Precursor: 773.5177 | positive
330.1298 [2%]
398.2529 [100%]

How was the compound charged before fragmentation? [2M+Na]+. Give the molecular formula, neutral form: C20H33N5O2. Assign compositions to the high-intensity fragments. 398.2529 C20H33N5NaO2+. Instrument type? Bruker timsTOF Pro 2. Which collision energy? 40 eV. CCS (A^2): 267.3.
